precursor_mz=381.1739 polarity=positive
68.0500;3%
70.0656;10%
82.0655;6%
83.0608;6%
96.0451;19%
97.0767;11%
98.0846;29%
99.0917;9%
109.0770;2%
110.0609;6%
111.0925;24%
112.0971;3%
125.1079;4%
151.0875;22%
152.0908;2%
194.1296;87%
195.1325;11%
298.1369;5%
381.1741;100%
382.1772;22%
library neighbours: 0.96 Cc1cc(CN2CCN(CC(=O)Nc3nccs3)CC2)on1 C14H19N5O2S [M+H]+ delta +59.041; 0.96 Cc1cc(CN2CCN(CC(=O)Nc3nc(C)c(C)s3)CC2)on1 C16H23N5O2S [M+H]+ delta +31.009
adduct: [M+H]+
formula: C18H22F2N4O3
rdbe: 9
smiles: Cc1cc(CN2CCN(CC(=O)Nc3ccccc3OC(F)F)CC2)on1
instrument: Bruker timsTOF Pro 2
collision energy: 20/40/60 eV combined
ccs: 190.8
